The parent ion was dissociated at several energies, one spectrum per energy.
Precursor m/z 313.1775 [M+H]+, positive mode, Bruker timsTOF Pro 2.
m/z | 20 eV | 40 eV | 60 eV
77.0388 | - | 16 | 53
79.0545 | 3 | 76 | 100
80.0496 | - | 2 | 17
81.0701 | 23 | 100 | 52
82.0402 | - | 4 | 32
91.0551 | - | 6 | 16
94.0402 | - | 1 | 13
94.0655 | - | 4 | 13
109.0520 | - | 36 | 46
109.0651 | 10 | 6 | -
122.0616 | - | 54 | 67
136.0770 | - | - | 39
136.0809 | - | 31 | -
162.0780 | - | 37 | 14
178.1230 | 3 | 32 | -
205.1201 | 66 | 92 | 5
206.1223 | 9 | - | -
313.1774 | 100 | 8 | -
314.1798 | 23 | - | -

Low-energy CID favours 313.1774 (C16H21N6O+), whereas high-energy CID favours 79.0545 (C6H7+).
Major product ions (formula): 205.1201 C9H13N6+; 178.1230 C11H16NO+; 162.0780 C7H8N5+; 136.0770 C8H10NO+; 122.0616 C7H8NO+; 109.0651 C7H9O+; 94.0655 C6H8N+; 91.0551 C7H7+
What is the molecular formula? C16H20N6O
Structural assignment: O=C(C1CC1C1CC1)N1CCN(c2cncc3ncnn23)CC1
